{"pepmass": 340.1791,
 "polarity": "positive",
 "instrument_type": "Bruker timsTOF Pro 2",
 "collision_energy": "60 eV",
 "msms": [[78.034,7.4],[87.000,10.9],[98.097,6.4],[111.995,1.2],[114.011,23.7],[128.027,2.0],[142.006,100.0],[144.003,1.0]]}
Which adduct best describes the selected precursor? [M+H]+. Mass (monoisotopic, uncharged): 339.1714. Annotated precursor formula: C17H27ClN3O2+. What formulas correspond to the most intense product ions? 142.006 C6H5ClNO+; 114.011 C5H5ClN+; 78.034 C5H4N+. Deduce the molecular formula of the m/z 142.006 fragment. C6H5ClNO+. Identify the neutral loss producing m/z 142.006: C11H22N2O. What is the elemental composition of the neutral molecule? C17H26ClN3O2. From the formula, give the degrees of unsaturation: 6. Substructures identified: amide; tertiary amine; piperidine; pyrrolidine; aryl chloride. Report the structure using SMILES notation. C1CCN(CCOC2CCN(C(=O)c3cc(Cl)cn3C)CC2)C1. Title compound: 1-(4-chloro-1-methyl-1H-pyrrole-2-carbonyl)-4-[2-(pyrrolidin-1-yl)ethoxy]piperidine.
